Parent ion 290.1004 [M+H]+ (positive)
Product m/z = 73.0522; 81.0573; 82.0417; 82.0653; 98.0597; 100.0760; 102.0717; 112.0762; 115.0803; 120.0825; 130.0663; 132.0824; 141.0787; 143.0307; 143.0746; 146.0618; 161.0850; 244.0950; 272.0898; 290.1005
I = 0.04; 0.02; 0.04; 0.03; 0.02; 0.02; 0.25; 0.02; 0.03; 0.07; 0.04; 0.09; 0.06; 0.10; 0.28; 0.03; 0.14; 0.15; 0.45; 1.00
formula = C13H14F3NO3
fragments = 272.0898 C13H13F3NO2+; 244.0950 C12H13F3NO+; 161.0850 C7H12FNO2+; 143.0746 C7H10FNO+; 143.0307 C7H5F2O+; 132.0824 C6H11FNO+; 120.0825 C5H11FNO+; 102.0717 C5H9FN+
rdbe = 6
smiles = O=C(COc1ccc(F)cc1F)N1CC(F)CC1CO
instrument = Bruker timsTOF Pro 2
collision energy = 20 eV
ccs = 159.5
